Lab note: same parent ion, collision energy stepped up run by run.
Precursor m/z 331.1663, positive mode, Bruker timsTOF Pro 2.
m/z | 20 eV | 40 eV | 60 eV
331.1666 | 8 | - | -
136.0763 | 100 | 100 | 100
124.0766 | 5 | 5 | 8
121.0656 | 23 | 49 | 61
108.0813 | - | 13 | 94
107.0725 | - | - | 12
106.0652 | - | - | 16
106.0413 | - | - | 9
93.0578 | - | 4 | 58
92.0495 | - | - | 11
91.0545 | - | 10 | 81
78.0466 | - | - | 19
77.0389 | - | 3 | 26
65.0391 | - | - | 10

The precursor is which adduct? [M+H]+
What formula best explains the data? C18H22N2O4
Annotated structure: COc1cccc(COCC(=O)NCc2c(C)cc(C)[nH]c2=O)c1
Known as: N-[(4,6-dimethyl-2-oxo-1,2-dihydropyridin-3-yl)methyl]-2-[(3-methoxyphenyl)methoxy]acetamide
